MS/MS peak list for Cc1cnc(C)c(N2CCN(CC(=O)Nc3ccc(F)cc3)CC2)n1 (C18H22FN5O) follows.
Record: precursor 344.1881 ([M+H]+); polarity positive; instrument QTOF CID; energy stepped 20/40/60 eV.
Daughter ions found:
344.1888 [1.00] (C18H23FN5O+),
205.1454 [0.51],
190.1223 [0.05],
176.1191 [0.16],
150.1033 [0.60],
148.0878 [0.07],
107.0608 [0.13] (C6H7N2+),
80.0499 [0.04] (C5H6N+)
